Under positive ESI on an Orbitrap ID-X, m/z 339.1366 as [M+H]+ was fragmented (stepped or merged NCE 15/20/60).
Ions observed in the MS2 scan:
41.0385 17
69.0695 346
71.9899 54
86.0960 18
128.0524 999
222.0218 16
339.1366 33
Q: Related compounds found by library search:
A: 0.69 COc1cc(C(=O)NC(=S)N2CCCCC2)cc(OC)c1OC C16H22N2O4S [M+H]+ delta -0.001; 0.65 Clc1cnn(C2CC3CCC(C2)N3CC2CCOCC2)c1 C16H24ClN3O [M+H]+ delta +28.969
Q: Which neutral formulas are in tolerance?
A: C16H22N2O4S (-2.1 ppm), C20H14N6 (+3.9 ppm), C15H20FN4O2P (-4.3 ppm); 34 CHNOPSFCl formulas within 5 ppm
Q: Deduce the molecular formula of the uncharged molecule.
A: C16H22N2O4S
Q: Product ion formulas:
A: 128.0524 C6H10NS+, 71.9899 C2H2NS+, 69.0695 C5H9+
Q: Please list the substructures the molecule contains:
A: ester, methoxy, aniline nitrogen, benzene ring, piperidine
Q: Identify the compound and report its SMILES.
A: COC(=O)c1cc(OC)c(OC)cc1NC(=S)N1CCCCC1
Q: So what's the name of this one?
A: methyl 4,5-dimethoxy-2-(piperidine-1-carbothioylamino)benzoate
